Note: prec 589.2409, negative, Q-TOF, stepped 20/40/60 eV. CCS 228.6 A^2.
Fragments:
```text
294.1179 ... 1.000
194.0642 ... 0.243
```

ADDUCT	[2M-H]-
FORMULA	C15H21NO3S
FRAGMENTS	294.1179 C15H20NO3S-; 194.0642 C10H12NOS-
SMILES	C(SCC)c1ccc(C(=O)NCC(C)(C)C(=O)O)cc1
